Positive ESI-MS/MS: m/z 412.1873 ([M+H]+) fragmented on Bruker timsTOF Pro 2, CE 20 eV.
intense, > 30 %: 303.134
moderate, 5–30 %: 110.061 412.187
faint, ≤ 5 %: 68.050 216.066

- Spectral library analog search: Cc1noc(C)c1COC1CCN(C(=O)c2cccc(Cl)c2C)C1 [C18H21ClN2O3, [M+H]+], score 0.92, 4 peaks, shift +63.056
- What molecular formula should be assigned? C22H25N3O5
- Fragmentation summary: 303.134 C16H19N2O4+; 110.061 C6H8NO+
- What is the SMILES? Cc1noc(C)c1COC1CCN(C(=O)c2ccc(CN3C(=O)CCC3=O)cc2)C1
- Identified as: 1-[(4-{3-[(3,5-dimethyl-1,2-oxazol-4-yl)methoxy]pyrrolidine-1-carbonyl}phenyl)methyl]pyrrolidine-2,5-dione
